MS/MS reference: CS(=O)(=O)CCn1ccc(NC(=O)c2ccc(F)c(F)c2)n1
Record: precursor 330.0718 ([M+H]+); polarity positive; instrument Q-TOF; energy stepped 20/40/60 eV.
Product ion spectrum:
78.9849 = 46 (CH3O2S+), 81.0008 = 39 (CH5O2S+), 107.0168 = 79 (C3H7O2S+), 113.0206 = 336 (C6H3F2+), 141.0155 = 999 (C7H3F2O+), 176.0318 = 37,
177.0390 = 112, 205.0453 = 267, 206.0521 = 149 (C10H6F2N3+), 223.0553 = 31, 224.0633 = 101 (C10H8F2N3O+), 232.0683 = 194 (C12H8F2N3+),
233.0747 = 113, 312.0615 = 521 (C13H12F2N3O2S+), 314.0580 = 40, 330.0725 = 811 (C13H14F2N3O3S+)
Ion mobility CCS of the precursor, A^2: 172.2
